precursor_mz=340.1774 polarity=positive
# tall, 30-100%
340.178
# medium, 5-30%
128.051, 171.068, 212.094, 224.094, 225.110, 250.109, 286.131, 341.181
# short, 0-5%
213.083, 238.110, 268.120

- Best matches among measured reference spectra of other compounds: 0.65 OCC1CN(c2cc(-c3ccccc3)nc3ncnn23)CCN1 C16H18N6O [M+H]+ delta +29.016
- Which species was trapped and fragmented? [M+H]+
- Determine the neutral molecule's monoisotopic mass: 339.1695
- Formula: C18H21N5O2
- Peak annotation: 286.131 C14H16N5O2+; 268.120 C14H14N5O+; 250.109 C14H12N5+; 238.110 C13H12N5+; 224.094 C12H10N5+; 212.094 C11H10N5+
- SMILES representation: OC(CNc1cc(-c2ccccc2)nc2ncnn12)COCC1CC1
- Which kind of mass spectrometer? Bruker timsTOF Pro 2
- Energy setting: 20/40/60 eV combined
- CCS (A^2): 186.3
